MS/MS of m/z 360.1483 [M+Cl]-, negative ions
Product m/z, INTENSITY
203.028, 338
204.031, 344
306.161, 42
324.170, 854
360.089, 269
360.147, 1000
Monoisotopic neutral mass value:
325.1790
Formula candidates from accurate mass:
C19H23N3O2 (-0.4 ppm), C11H27N5O4S (+1.6 ppm), C14H24ClN7 (+2.2 ppm), C16H24FN3O3 (-3.9 ppm); 13 CHNOPSFCl formulas within 5 ppm
Molecular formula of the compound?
C19H23N3O2
Any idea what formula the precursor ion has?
C19H23ClN3O2-
Give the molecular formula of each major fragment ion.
324.170 C19H22N3O2-, 306.161 C19H20N3O-
Compound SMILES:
Nc1ccccc1NC(=O)CCCCCC(=O)Nc1ccccc1
Which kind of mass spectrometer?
Orbitrap ID-X
CE:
NCE 15
